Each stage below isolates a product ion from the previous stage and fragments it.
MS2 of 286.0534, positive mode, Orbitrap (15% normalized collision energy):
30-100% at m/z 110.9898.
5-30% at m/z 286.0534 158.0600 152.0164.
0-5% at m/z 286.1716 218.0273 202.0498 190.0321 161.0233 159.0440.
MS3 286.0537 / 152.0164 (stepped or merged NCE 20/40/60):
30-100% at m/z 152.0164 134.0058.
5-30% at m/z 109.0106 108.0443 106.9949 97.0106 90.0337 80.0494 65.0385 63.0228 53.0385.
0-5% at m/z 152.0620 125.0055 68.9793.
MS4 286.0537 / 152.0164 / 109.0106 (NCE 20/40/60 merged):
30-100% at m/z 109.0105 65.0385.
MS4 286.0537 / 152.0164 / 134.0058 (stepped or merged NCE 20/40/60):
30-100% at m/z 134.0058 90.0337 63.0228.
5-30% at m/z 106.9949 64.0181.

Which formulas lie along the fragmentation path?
C15H12NO3S+, minus C8H6O2 gives C7H6NOS+, minus CHNO gives C6H5S+
C15H12NO3S+, minus C8H6O2 gives C7H6NOS+, minus H2O gives C7H4NS+
Question: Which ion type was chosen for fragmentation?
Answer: [M+H-H2O]+
Question: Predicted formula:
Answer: C15H13NO4S
Question: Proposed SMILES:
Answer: O=C(NCC(O)c1ccc(-c2ccco2)o1)c1cccs1
